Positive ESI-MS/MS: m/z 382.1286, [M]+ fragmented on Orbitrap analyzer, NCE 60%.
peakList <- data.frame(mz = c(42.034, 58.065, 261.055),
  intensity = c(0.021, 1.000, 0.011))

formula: C21H20NO6+
precursor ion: C21H20NO6+
fragments: 58.065 C3H8N+
name: l-Bicuculline (methobromide)
smiles: C[N+]1(C)CCc2cc3c(cc2C1C1OC(=O)c2c1ccc1c2OCO1)OCO3
